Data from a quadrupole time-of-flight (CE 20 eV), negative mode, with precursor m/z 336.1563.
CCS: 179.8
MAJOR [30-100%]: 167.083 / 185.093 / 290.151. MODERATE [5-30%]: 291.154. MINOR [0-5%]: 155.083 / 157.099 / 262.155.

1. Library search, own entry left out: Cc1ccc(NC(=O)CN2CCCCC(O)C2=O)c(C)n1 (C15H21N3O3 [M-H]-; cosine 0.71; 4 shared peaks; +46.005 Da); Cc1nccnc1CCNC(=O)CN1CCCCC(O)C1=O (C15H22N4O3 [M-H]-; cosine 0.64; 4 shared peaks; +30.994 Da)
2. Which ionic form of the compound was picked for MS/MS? [M+HCOO]-
3. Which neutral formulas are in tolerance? C15H21N3O3 (-0.7 ppm), C15H24ClF2N (+5.4 ppm), C14H26ClNO3 (-7.0 ppm), C11H17N9O (+8.6 ppm); 14 CHNOPSFCl formulas within 10 ppm
4. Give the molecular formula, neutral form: C15H21N3O3
5. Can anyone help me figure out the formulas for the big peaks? 290.151 C15H20N3O3-; 185.093 C8H13N2O3-; 167.083 C8H11N2O2-; 157.099 C7H13N2O2-
6. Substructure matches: amide; lactam; alcohol; pyridine
7. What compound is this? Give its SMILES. O=C(CN1CCCCC(O)C1=O)NCCc1ccncc1
